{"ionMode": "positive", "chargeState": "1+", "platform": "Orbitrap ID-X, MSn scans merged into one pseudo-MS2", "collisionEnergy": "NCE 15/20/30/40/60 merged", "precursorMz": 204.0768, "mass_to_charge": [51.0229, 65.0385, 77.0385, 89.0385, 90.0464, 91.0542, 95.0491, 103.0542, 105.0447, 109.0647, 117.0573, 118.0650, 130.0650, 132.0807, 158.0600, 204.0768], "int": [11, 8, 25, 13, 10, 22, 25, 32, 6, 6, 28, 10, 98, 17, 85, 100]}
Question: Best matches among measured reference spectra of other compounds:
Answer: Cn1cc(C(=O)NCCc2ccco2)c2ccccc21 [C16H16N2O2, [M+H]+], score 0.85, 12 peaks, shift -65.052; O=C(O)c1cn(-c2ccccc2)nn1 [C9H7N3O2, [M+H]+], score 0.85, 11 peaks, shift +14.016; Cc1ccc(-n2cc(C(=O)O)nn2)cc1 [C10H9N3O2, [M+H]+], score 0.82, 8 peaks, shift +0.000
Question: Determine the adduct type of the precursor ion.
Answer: [M+H]+
Question: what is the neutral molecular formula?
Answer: C10H9N3O2
Question: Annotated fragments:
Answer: 91.0542 C7H7+; 89.0385 C7H5+; 77.0385 C6H5+
Question: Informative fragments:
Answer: 77.0385 = phenyl
Question: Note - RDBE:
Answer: 8
Question: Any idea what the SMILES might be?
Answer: Cc1cccc(-n2cc(C(=O)O)nn2)c1
